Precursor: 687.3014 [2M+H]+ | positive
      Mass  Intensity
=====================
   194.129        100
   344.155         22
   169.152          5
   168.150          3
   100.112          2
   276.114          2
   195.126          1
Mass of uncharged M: 343.1467. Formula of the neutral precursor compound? C17H21N5OS. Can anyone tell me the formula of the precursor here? C34H43N10O2S2+. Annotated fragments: 344.155 C17H22N5OS+; 194.129 C10H16N3O+. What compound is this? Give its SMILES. CC(C)(C)C(Cn1ccnc1)NC(=O)Nc1nc2ccccc2s1. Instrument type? Bruker timsTOF Pro 2. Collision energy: 40 eV. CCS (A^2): 260.9.
